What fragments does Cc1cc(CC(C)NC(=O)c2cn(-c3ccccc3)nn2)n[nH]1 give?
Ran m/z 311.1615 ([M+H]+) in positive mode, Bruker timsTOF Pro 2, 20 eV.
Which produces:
#m/z,intensity
95.0614,5
123.0924,100
144.0452,2
150.1036,3
161.0712,2
240.1137,3
283.1557,22
311.1626,11
